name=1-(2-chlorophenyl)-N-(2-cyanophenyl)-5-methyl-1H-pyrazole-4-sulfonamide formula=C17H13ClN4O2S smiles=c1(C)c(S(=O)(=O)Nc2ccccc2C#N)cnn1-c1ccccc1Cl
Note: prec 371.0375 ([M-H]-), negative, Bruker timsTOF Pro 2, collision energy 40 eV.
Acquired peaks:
x = np.array([371.0390, 191.0382, 189.0227, 190.0300, 117.0452, 230.0722, 116.0377, 282.0437, 266.0502, 229.0641, 344.0269, 102.0346, 150.0110, 265.0415, 166.0412, 149.0027, 127.0294, 128.0379, 155.0606, 141.0453])
RelativeIntensity = np.array([100, 65, 21, 21, 21, 14, 14, 11, 11, 8, 7, 6, 5, 4, 4, 3, 3, 3, 3, 3])
ann = ["C17H12ClN4O2S-", "C10H8ClN2-", "C10H6ClN2-", "", "C7H5N2-", "", "C7H4N2-", "", "", "", "C16H11ClN3O2S-", "C7H4N-", "", "", "", "", "", "", "", ""]
CCS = 185.2
